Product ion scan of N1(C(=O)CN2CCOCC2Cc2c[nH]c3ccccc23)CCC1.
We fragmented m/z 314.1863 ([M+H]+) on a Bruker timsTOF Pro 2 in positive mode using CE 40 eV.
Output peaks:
major (over 30%) | 98.061 [C5H8NO+]
moderate (5 to 30%) | 130.066 [C9H8N+]; 144.082 [C10H10N+]; 183.114 [C9H15N2O2+]
minor (up to 5%) | 86.061 [C4H8NO+]; 141.103 [C7H13N2O+]; 156.082 [C11H10N+]
Collision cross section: 169.3
